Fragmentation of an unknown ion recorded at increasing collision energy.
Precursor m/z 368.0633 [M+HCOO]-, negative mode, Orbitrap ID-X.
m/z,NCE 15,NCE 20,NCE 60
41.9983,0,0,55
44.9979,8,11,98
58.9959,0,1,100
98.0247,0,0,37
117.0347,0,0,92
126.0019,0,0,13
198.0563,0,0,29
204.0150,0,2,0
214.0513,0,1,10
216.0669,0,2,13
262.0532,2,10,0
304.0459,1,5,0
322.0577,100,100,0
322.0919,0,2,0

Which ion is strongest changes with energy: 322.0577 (C15H16NO3S2-) at the low end, 58.9959 (C2H3S-) at the high end.
{"formula": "C15H17NO3S2", "smiles": "O=C(NCC1(O)CSCCSC1)c1cc2ccccc2o1", "name": "N-[(6-Hydroxy-1,4-dithiepan-6-yl)methyl]-1-benzofuran-2-carboxamide"}
